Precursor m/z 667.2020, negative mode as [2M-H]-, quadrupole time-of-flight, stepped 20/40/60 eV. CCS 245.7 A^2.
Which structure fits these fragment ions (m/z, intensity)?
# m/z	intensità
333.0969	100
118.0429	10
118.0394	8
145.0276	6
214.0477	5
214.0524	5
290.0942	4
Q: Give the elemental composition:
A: C16H13F3N4O
Q: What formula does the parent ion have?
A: C32H25F6N8O2-
Q: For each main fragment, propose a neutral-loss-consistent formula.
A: 333.0969 C16H12F3N4O-, 118.0394 C6H4N3-
Q: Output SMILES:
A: CC(NC(=O)c1ccc2nncn2c1)c1cccc(C(F)(F)F)c1
